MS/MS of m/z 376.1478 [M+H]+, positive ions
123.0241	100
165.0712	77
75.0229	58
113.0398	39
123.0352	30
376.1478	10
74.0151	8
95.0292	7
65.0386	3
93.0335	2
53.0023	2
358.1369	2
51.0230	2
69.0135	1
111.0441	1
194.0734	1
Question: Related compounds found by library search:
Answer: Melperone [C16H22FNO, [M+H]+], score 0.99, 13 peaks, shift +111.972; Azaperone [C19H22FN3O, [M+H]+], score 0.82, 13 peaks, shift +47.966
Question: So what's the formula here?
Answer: C21H23ClFNO2
Question: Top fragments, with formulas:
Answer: 165.0712 C10H10FO+; 123.0241 C7H4FO+; 95.0292 C6H4F+; 75.0229 C6H3+; 74.0151 C6H2+
Question: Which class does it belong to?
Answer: Organic oxygen compounds > Organooxygen compounds > Carbonyl compounds
Question: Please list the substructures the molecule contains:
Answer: ketone; alcohol; tertiary amine; benzene ring; piperidine; aryl fluoride; aryl chloride
Question: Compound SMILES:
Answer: O=C(CCCN1CCC(O)(c2ccc(Cl)cc2)CC1)c1ccc(F)cc1
Question: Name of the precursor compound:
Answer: haloperidol
Question: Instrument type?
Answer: Orbitrap ID-X, MSn scans merged into one pseudo-MS2
Question: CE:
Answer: stepped or merged NCE 20/30/40/60
